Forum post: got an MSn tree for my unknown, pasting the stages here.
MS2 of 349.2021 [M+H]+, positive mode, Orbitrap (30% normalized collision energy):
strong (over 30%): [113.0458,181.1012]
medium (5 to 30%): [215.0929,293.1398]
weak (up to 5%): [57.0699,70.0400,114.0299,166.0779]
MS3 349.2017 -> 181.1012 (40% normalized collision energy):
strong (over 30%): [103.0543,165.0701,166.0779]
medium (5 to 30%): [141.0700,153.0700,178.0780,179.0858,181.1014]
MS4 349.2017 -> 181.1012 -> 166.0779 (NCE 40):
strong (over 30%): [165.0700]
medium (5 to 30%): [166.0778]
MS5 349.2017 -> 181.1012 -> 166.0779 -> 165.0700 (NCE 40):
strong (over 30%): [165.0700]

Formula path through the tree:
C21H25N4O+ -(C7H12N4O)-> C14H13+ -(CH3)-> C13H10+ -(H)-> C13H9+
What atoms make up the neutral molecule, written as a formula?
C21H24N4O
Putative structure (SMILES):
CC(C)(C)n1cnc(C(=O)NCC(c2ccccc2)c2ccccc2)n1
